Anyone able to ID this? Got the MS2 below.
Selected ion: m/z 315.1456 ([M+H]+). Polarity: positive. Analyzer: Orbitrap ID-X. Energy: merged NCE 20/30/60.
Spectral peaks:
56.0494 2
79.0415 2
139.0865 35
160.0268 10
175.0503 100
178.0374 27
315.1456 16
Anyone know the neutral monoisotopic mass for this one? 314.1379. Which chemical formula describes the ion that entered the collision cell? C16H19N4O3+. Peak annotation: 175.0503 C9H7N2O2+; 160.0268 C8H4N2O2+; 139.0865 C7H11N2O+. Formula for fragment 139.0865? C7H11N2O+. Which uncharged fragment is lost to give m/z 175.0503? C7H12N2O. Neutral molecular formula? C16H18N4O3. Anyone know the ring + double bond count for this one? 10. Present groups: amide; lactam; methoxy; pyridine; piperazine; pyrazole. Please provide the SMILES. COc1cccn2ncc(C(=O)N3CCN(C4CC4)C(=O)C3)c12.
